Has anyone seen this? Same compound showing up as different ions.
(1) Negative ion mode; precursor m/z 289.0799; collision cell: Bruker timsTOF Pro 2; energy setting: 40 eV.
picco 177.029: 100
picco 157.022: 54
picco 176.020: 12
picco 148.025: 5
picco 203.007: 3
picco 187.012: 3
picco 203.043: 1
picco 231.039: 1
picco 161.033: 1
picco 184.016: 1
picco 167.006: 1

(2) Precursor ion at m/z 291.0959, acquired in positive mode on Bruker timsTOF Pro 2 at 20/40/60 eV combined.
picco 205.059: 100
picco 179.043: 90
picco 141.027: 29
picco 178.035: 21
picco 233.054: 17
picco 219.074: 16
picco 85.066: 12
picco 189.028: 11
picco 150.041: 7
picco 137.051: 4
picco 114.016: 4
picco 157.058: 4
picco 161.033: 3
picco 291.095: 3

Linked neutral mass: 290.0872 from 289.0799 as [M-H]-; 290.0886 from 291.0959 as [M+H]+
Predicted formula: C12H13F3N2O3. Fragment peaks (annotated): from the [M+H]+ precursor, 233.054 C9H8F3N2O2+; 219.074 C9H10F3N2O+; 205.059 C8H8F3N2O+; 179.043 C6H6F3N2O+; 178.035 C6H5F3N2O+. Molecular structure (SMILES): C=CCOC(C)C(=O)Nc1cc(C(F)(F)F)c[nH]c1=O.
